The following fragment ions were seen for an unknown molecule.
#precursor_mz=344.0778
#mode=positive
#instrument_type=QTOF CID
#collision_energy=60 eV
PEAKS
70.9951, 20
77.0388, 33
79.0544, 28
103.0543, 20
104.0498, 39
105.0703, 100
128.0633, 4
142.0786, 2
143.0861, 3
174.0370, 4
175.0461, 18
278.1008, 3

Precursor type [M+H]+; M(neutral) = 344.0778 - 1.0073 = 343.0705 Da.
90 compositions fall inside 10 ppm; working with C18H17NO2S2 (+1.3 ppm; RDBE 11).
Candidate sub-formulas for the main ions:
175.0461 C10H9NS+, loss of C8H9O2S
174.0370 C10H8NS+, loss of C8H10O2S
105.0703 C8H9+, loss of C10H9NO2S2
103.0543 C8H7+, loss of C10H11NO2S2
79.0544 C6H7+, loss of C12H11NO2S2
77.0388 C6H5+, loss of C12H13NO2S2; phenyl
Formula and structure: C18H17NO2S2; Cc1cccc(CS(=O)(=O)Cc2csc(-c3ccccc3)n2)c1
